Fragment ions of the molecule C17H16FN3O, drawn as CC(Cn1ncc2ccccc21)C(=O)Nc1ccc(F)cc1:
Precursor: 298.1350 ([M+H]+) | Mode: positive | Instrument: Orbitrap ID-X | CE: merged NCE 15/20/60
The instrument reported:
+++ (above 30% of base peak): 187.0866 [C11H11N2O+]. ++ (5-30%): 41.0384 [C3H5+] 69.0332 [C4H5O+] 103.0539 131.0602 [C8H7N2+] 180.0820 [C10H11FNO+] 298.1350 [C17H17FN3O+]. + (below 5%): 152.0868 [C9H11FN+].
